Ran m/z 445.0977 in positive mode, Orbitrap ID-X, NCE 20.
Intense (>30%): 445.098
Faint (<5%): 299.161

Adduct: [M+H]+
Formula: C19H21BrN6O2
Smiles: Cc1nn(-c2ccc(N3CCN(C(=O)c4ccc(Br)o4)CC3)nn2)c(C)c1C
